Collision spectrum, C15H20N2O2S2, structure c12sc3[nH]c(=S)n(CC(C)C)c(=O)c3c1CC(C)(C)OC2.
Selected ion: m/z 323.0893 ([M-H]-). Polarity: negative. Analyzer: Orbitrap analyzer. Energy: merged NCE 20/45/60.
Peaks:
+++ [> 30 %]: m/z 265.0468; 323.0881
++ [5–30 %]: m/z 57.9754; 162.0259; 205.0806; 208.9849
+ [≤ 5 %]: m/z 41.9983; 134.0071; 148.0102; 165.9791
